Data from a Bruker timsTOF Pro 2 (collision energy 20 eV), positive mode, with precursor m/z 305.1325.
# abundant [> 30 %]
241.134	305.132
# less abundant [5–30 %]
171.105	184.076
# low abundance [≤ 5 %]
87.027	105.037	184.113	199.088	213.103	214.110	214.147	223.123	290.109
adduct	[M+H]+
formula	C16H20N2O2S
smiles	Cc1cc(C(=O)NCCCS(C)=O)c2nccc(C)c2c1
name	N-(3-methanesulfinylpropyl)-4,6-dimethylquinoline-8-carboxamide
